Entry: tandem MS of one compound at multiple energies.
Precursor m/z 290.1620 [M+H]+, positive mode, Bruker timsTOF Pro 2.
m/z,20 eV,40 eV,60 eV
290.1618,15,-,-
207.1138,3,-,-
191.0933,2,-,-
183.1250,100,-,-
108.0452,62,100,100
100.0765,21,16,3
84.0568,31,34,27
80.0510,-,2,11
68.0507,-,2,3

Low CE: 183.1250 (C8H15N4O+) most intense. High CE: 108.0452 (C6H6NO+) most intense.
Q: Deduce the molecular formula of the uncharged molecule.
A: C14H19N5O2
Q: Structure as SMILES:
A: COC1CC(c2nncn2C)N(C(=O)c2cc[nH]c2C)C1
